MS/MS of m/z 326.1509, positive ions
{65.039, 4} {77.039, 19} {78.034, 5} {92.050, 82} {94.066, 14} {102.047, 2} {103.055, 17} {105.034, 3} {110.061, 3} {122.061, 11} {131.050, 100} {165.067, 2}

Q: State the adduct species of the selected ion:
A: [M+H]+
Q: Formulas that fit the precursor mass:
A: C18H19N3O3 (+3.0 ppm), C16H16FN7 (-4.6 ppm), C10H24ClN7OS (-4.7 ppm); 37 CHNOPSFCl formulas within 10 ppm
Q: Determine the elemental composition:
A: C18H19N3O3
Q: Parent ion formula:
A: C18H20N3O3+
Q: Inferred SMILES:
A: c1ccc2oc(CN(C)C(=O)NCc3cccnc3OC)cc2c1
Q: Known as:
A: 3-[(1-benzofuran-2-yl)methyl]-1-[(2-methoxypyridin-3-yl)methyl]-3-methylurea
Q: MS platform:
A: Bruker timsTOF Pro 2
Q: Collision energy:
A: 60 eV
Q: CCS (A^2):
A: 175.5
